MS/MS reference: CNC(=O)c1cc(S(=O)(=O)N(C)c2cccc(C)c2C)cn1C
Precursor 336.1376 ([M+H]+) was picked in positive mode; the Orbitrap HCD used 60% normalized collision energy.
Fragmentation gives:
Ion m/z	abundance (%)
105.0696	4
117.0695	2
118.0774	10
120.0805	100
134.0961	19
135.1040	76
153.0529	3
